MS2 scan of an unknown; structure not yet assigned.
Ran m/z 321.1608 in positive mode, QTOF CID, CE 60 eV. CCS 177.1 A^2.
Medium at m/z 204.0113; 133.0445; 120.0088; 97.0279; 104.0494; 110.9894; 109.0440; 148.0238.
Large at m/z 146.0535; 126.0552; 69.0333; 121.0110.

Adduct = [M+H]+
Fragments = 146.0535 C10H7F+, 133.0445 C9H6F+, 126.0552 C6H8NO2+, 97.0279 C5H5O2+, 69.0333 C4H5O+
Diagnostic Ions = 109.0440 = fluorobenzyl
Formula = C17H21FN2O3
Groups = amide; benzene ring; aryl fluoride
Smiles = CNC(=O)C1(C(=O)NCC2CCOC2c2ccc(F)cc2)CC1
Name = N1-{[(2R,3S)-2-(4-fluorophenyl)oxolan-3-yl]methyl}-N'1-methylcyclopropane-1,1-dicarboxamide
